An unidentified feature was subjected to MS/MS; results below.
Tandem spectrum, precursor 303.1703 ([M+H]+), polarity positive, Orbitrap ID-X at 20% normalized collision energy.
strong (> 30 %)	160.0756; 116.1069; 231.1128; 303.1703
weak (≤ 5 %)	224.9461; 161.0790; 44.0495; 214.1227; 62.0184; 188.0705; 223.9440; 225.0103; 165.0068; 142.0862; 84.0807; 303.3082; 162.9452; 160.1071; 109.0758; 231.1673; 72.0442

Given [M+H]+, one obtains M = 303.1703 - 1.0073 = 302.1630 Da.
Tolerance 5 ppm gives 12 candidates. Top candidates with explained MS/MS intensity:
C17H22N2O3 -0.1 ppm, 95%
C8H24FN6O3P -0.4 ppm, 95%
C12H23ClN6O +2.8 ppm, 61%
Equal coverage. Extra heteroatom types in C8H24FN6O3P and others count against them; C17H22N2O3 stands (-0.1 ppm, RDBE 8).
What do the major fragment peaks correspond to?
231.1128 C13H15N2O2+, loss of C4H8O
160.0756 C10H10NO+, loss of C7H13NO2
116.1069 C6H14NO+, loss of C11H9NO2
Candidate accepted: COc1cccc2[nH]cc(CC(=O)N3CCOCC3(C)C)c12, C17H22N2O3.
